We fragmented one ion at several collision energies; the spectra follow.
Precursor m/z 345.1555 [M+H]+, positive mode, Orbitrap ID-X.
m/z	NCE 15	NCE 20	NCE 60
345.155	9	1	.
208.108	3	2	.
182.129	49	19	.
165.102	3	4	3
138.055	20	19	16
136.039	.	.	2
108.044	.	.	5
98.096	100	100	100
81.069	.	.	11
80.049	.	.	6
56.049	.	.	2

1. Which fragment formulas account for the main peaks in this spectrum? 182.129 C9H16N3O+, 138.055 C7H8NO2+, 98.096 C6H12N+, 81.069 C6H9+
2. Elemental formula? C17H20N4O4
3. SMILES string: Cc1noc(C2(NC(=O)Nc3ccc4c(c3)OCO4)CCCCC2)n1
